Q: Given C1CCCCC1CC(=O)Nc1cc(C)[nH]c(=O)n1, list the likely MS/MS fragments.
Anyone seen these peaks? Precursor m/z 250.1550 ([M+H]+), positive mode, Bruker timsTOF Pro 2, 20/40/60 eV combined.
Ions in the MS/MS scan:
83.061[3]
97.102[9]
108.056[6]
109.040[7]
125.097[3]
126.067[100]
250.156[5]
